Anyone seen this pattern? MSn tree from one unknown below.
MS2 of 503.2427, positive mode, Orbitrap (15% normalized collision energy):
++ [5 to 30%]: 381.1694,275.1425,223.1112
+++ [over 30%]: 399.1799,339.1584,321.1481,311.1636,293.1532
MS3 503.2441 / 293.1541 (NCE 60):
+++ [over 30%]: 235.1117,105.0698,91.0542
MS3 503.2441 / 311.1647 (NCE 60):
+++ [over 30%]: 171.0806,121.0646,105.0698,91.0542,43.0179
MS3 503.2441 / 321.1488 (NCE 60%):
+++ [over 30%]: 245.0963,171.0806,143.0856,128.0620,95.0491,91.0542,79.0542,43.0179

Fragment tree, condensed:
C28H36FO7+, minus C8H13FO4 gives C20H23O3+
C28H36FO7+, minus C7H15FO4 gives C21H21O3+
1. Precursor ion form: [M+H]+
2. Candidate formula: C28H35FO7
3. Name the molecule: amcinonide
4. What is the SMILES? CC(=O)OCC(=O)C12OC3(CCCC3)OC1CC1C3CCC4=CC(=O)C=CC4(C)C3(F)C(O)CC12C
